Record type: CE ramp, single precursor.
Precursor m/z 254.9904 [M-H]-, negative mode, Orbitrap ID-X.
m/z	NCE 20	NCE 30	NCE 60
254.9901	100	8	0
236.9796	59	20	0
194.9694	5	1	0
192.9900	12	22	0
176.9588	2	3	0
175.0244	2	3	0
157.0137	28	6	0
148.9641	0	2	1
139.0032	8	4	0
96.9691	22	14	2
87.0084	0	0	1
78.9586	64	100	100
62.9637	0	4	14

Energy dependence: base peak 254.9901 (C6H8O9P-) at low CE -> 78.9586 (O3P-) at high CE.
Q: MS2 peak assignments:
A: 236.9796 C6H6O8P-; 192.9900 C5H6O6P-; 157.0137 C6H5O5-; 96.9691 H2O4P-; 78.9586 O3P-; 62.9637 O2P-
Q: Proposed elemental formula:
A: C6H9O9P
Q: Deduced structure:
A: O=C1OC(C(O)CO)C(O)=C1OP(=O)(O)O
Q: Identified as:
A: L-Ascorbic acid 2-phosphate
